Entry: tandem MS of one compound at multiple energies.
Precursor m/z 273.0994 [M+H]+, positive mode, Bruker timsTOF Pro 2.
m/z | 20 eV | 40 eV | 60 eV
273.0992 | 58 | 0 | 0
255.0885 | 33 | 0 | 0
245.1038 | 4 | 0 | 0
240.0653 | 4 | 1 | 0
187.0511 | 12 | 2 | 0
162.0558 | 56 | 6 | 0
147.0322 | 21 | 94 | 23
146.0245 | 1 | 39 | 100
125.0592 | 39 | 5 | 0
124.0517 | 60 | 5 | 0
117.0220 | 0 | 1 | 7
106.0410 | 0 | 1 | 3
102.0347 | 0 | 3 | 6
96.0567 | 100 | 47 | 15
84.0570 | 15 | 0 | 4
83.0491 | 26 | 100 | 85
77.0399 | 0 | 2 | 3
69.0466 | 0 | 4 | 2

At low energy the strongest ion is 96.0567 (C4H6N3+), but at high energy 146.0245 (C8H4NO2+) outgrows it.
{"formula": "C13H12N4O3", "smiles": "COc1cc(C#N)ccc1OCC(=O)Nc1cc[nH]n1"}
